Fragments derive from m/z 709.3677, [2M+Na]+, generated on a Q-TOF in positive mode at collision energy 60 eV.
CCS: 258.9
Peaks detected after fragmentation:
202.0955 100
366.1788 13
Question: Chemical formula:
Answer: C19H25N3O3
Question: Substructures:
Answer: amide, phenol, benzene ring, pyrazole
Question: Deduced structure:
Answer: Cc1c(C)c2c(c(C)c1O)CCC(C)(C(=O)N(C)c1ccn(C)n1)O2
Question: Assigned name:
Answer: 6-hydroxy-N,2,5,7,8-pentamethyl-N-(1-methyl-1H-pyrazol-3-yl)-3,4-dihydro-2H-1-benzopyran-2-carboxamide
